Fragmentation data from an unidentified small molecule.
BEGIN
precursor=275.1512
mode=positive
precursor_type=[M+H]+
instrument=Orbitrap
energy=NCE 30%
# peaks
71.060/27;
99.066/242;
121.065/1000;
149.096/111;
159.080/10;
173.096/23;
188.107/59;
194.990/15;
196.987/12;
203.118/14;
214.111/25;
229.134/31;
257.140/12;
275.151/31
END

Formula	C14H18N4O2
Groups	amide, methoxy, benzene ring
Smiles	Cn1cc(NC(=O)C(C)Cc2ccc(OC)cc2)nn1
